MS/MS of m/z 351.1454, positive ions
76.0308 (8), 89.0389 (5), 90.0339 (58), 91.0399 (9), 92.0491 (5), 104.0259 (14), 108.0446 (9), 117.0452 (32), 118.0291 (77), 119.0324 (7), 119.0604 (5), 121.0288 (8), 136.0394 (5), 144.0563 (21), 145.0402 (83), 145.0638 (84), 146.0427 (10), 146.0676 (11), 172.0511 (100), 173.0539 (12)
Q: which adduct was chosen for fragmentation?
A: [M+H]+
Q: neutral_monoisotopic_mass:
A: 350.1379
Q: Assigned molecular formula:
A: C19H18N4O3
Q: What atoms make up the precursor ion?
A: C19H19N4O3+
Q: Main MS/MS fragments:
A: 172.0511 C9H6N3O+, 145.0638 C10H9O+, 118.0291 C7H4NO+
Q: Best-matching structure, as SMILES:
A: CCCOC(=O)c1ccc(NC(=O)c2ccc(-n3cncn3)cc2)cc1
Q: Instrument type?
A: Bruker timsTOF Pro 2
Q: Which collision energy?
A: 60 eV
Q: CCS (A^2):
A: 206.8
